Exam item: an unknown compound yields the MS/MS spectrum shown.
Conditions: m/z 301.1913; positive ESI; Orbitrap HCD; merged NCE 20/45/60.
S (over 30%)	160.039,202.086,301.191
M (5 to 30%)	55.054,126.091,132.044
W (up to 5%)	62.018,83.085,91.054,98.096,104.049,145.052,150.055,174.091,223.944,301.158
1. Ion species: [M+H]+
2. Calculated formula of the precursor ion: C18H25N2O2+
3. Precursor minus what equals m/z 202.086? C6H13N
4. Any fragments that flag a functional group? 91.054 = benzyl/tropylium
5. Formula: C18H24N2O2
6. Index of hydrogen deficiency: 8
7. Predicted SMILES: CCCN1C(=O)Cc2cc(C(=O)N3CCCCCC3)ccc21
8. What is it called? 5-(AZEPANE-1-CARBONYL)-1-PROPYL-2,3-DIHYDRO-1H-INDOL-2-ONE
